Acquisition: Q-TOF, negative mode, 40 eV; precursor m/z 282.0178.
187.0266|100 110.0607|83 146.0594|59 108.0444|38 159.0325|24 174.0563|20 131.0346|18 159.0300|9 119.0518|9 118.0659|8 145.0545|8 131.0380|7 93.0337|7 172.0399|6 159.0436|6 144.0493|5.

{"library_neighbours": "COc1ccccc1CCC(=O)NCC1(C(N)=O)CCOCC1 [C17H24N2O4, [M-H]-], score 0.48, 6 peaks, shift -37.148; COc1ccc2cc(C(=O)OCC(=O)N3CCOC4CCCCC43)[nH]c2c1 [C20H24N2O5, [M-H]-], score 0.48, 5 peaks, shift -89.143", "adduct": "[M-H]-", "formula": "C12H10ClNO5", "groups": "carboxylic acid; amide; furan; aryl chloride", "smiles": "Cc1oc(CNC(=O)c2ccc(Cl)o2)cc1C(=O)O"}
